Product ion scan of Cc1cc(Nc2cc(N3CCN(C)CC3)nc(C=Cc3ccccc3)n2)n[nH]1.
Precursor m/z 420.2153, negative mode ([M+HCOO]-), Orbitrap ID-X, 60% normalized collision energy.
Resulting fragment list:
strong (>30%): 374.2085
medium (5-30%): 44.9978 66.0344 180.0691 294.1718 303.1348 315.1343 317.1501 319.1664
